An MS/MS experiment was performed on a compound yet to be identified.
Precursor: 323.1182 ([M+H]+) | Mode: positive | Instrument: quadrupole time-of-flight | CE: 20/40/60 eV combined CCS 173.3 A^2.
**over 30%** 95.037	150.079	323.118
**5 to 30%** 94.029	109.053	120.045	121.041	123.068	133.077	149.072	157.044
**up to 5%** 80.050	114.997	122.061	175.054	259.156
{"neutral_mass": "322.1100", "precursor_ion": "C14H19N4O3S+", "fragments": "157.044 C6H9N2OS+; 150.079 C8H10N2O+; 149.072 C8H9N2O+", "formula": "C14H18N4O3S", "rdbe": "8", "groups": "aniline nitrogen; sulfonamide; pyridine; imidazole", "name": "4-({3-methyl-1H,2H,3H-pyrido[2,3-b][1,4]oxazin-1-yl}sulfonyl)-1-(propan-2-yl)-1H-imidazole", "smiles": "n1(C(C)C)cnc(S(=O)(=O)N2CC(C)Oc3ncccc32)c1"}
